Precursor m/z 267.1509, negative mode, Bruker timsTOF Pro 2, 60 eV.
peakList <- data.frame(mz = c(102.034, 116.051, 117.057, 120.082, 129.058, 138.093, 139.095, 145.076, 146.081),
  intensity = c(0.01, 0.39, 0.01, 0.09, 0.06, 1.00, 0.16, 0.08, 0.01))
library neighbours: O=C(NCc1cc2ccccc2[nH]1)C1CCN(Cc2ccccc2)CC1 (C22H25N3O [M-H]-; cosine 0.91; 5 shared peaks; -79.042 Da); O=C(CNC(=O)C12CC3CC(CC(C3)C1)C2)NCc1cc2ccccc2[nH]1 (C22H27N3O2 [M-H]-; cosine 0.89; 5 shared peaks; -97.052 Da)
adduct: [M-H]-
formula: C17H20N2O
smiles: O=C(NCc1cc2ccccc2[nH]1)C1CC2CCC1C2
